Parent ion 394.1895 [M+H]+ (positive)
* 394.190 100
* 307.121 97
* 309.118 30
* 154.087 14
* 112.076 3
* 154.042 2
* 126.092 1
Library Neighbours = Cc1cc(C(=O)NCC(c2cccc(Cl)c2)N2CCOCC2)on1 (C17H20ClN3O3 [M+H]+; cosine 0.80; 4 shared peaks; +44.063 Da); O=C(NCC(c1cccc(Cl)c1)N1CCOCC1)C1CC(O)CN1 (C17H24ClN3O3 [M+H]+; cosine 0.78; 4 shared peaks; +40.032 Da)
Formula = C20H28ClN3O3
Groups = amide, tertiary amine, benzene ring, piperidine, morpholine, aryl chloride
Smiles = CC(=O)N1CCCC(C(=O)NCC(c2ccccc2Cl)N2CCOCC2)C1
Instrument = Bruker timsTOF Pro 2
Collision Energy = 20 eV
Ccs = 185.6
